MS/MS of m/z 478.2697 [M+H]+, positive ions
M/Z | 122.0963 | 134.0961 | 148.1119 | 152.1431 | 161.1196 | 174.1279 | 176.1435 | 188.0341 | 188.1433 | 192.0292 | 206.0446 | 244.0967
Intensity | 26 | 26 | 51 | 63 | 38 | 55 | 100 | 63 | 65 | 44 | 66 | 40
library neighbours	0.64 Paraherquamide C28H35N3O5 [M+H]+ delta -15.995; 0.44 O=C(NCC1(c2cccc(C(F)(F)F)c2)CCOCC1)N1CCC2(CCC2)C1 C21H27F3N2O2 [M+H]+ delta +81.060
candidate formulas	C28H35N3O4 (-0.7 ppm), C29H36FN3S (+2.2 ppm), C15H34F3N9O5 (-2.3 ppm), C26H34F3N3O2 (+4.4 ppm); 62 CHNOPSFCl formulas within 5 ppm
formula	C28H35N3O4
fragments	244.0967 C14H14NO3+, 188.1433 C13H18N+, 188.0341 C10H6NO3+, 176.1435 C12H18N+, 174.1279 C12H16N+, 161.1196 C11H15N+, 152.1431 C10H18N+, 148.1119 C10H14N+
smiles	C123CC4C(CN1CCC2C)(CC1(C(=O)Nc2c1ccc1c2C(=O)CC(C)(C)O1)C4(C)C)N(C)C3=O
instrument	Orbitrap ID-X
collision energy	75% (normalized)
